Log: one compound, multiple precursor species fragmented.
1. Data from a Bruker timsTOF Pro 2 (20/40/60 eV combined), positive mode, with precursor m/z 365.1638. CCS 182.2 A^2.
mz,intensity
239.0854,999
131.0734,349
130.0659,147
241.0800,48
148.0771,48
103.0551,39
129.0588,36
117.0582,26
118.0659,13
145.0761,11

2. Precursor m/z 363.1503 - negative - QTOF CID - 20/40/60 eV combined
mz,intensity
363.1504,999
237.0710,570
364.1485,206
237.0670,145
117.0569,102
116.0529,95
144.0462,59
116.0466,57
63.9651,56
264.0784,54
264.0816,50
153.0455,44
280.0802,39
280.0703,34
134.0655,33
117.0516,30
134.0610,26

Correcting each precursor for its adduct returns 364.1565 from 365.1638 as [M+H]+; 364.1576 from 363.1503 as [M-H]-.
Elemental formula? C17H24N4O3S. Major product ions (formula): from the [M+H]+ precursor, 239.0854 C11H15N2O2S+, 131.0734 C9H9N+, 130.0659 C9H8N+, 129.0588 C9H7N+, 103.0551 C8H7+. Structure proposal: CCCCc1noc(CN2CCc3ccc(S(=O)(=O)NCC)cc32)n1.
